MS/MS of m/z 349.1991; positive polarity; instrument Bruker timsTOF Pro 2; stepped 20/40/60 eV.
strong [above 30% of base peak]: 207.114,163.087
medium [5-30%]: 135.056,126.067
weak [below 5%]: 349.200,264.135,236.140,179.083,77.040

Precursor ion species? [M+H]+
Candidate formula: C16H24N6O3
What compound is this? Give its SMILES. n1c(C(=O)NCc2nc(N(C)C)no2)c2c(n1CC)C(C)OC(C)C2
